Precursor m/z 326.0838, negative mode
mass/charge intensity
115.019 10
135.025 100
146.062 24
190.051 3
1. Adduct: [M-H]-
2. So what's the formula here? C18H14FNO4
3. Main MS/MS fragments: 146.062 C9H8NO-; 135.025 C8H4FO-; 115.019 C8H3O-
4. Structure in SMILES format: N(C(=O)c1cc2cccc(F)c2o1)c1cc(C(=O)O)c(C)cc1C
5. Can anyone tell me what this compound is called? 5-(7-fluoro-1-benzofuran-2-amido)-2,4-dimethylbenzoic acid
6. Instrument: Bruker timsTOF Pro 2
7. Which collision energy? 40 eV
8. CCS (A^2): 177.9
